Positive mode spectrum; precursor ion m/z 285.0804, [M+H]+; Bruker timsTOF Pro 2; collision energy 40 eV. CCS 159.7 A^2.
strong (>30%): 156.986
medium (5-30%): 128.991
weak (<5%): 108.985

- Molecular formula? C13H14ClFN2O2
- Anyone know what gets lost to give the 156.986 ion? C6H12N2O
- What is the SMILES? CC1CN(C(=O)c2ccc(Cl)cc2F)CC1C(N)=O
